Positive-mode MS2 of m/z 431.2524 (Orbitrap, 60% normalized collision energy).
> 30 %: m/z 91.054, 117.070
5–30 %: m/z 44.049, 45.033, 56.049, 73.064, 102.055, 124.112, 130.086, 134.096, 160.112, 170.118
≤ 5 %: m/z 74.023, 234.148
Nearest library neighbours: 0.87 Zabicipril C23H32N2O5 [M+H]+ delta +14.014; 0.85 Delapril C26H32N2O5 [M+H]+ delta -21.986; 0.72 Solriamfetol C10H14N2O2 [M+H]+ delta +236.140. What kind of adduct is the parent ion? [M+H]+. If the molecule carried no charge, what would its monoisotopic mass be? 430.2468. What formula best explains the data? C24H34N2O5. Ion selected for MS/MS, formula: C24H35N2O5+. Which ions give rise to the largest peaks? 117.070 C9H9+; 91.054 C7H7+; 56.049 C3H6N+. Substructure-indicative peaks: 91.054 = benzyl/tropylium. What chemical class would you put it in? Carboxylic acids and derivatives / Amino acids, peptides, and analogues. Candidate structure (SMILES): CCOC(=O)C(CCc1ccccc1)NC(C)C(=O)N1C(C(=O)O)CC2CCCCC21. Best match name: trandolapril.
